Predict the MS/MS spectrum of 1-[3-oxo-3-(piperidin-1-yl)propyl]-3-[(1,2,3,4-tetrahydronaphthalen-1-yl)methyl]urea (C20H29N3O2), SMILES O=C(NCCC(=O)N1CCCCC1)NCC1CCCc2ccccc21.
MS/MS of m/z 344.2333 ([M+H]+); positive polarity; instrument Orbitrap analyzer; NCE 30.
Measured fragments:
86.096 7 C5H12N+
140.107 34 C8H14NO+
145.101 27 C11H13+
157.133 100 C8H17N2O+
162.128 11 C11H16N+
167.118 15 C9H15N2O+
178.123 3
183.113 81 C9H15N2O2+
259.144 8 C15H19N2O2+
